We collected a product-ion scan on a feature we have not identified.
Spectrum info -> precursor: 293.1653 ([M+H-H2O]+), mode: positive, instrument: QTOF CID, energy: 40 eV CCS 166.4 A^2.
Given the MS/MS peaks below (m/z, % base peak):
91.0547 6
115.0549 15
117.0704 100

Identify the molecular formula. C19H22N2O2. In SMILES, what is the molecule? CC#Cc1ccc(COC(=O)CCc2c(C)nn(C)c2C)cc1.
